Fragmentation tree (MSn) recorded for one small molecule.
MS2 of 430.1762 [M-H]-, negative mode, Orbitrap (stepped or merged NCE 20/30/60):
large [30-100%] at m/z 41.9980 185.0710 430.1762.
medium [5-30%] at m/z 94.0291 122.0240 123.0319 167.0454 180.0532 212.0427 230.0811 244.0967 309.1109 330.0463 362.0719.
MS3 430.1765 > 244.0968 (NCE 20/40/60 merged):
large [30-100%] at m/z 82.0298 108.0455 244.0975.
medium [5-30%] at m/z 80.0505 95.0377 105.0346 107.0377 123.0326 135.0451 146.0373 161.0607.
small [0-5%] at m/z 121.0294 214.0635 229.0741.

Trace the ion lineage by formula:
C25H24N3O4- -(C11H10N2O)-> C14H14NO3-
Formula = C25H25N3O4
Smiles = n1(C)cc(OCc2cccc(OC)c2)c(=O)cc1C(=O)NCCc1c[nH]c2ccccc12
